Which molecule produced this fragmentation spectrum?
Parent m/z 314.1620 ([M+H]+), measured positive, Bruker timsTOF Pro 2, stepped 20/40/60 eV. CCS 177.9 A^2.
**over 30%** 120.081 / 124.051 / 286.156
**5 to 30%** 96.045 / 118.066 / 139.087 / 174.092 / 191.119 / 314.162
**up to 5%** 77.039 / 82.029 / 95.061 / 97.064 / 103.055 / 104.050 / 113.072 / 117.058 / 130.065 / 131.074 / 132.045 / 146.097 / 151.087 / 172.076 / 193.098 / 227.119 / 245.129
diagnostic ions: 77.039 = phenyl
formula: C16H19N5O2
rdbe: 10
smiles: CC1CC(NC(=O)Cc2cnnn2C)C(=O)N1c1ccccc1
